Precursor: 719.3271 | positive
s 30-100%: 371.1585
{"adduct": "[2M+Na]+", "formula": "C18H24N2O5", "fragments": "371.1585 C18H24N2NaO5+", "instrument": "Bruker timsTOF Pro 2", "collision_energy": "60 eV", "ccs": "258.5"}
